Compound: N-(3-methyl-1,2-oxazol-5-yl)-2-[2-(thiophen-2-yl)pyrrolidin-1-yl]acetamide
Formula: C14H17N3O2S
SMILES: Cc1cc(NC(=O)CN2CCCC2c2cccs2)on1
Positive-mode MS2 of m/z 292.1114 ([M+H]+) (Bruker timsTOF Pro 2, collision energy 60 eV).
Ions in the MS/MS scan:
DOMINANT, over 30%: m/z 97.0109
INTERMEDIATE, 5 to 30%: m/z 103.0544 77.0386 91.0544 137.0425 104.0619 122.0187 135.0266 109.0112 93.0701
MINOR, up to 5%: m/z 99.0064 82.0288
